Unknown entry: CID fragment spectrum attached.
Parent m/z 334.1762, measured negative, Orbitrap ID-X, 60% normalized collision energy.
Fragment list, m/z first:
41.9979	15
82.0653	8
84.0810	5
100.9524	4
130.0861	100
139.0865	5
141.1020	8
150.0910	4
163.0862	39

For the [M-H]- case the neutral comes to 334.1762 + 1.0073 = 335.1835 Da.
Mass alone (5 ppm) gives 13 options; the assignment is C17H25N3O4, error -3.1 ppm, RDBE 7.
Major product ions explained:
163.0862 C9H11N2O-, loss of C8H13NO3
130.0861 C6H12NO2-, loss of C11H12N2O2
84.0810 C5H10N-, loss of C12H14N2O4
82.0653 C5H8N-, loss of C12H16N2O4
41.9979 CNO-, loss of C16H24N2O3; cyanate
Cleavage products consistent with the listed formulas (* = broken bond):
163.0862 *n1nc2c(cc1=O)CCCCC2
130.0861 *NC(CC(C)C)C(=O)O
84.0810 *NC(*)CC(C)C
82.0653 *NC(*)CC(C)C
Taken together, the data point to c1(=O)cc2c(nn1CC(=O)NC(CC(C)C)C(=O)O)CCCCC2 (C17H25N3O4).
